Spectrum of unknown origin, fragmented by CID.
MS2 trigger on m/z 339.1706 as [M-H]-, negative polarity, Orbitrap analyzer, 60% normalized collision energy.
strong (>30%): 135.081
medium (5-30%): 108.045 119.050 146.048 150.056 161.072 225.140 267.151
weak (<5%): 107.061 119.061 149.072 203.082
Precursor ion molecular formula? C20H23N2O3-. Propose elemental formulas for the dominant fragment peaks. 267.151 C17H19N2O-, 161.072 C9H9N2O-, 146.048 C8H6N2O-, 135.081 C9H11O-, 119.050 C8H7O-. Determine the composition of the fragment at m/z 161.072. C9H9N2O-. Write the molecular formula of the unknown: C20H24N2O3. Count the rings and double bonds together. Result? 10. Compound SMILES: CC(=O)Nc1cccc(NC(=O)C(C)Oc2ccc(C(C)C)cc2)c1.
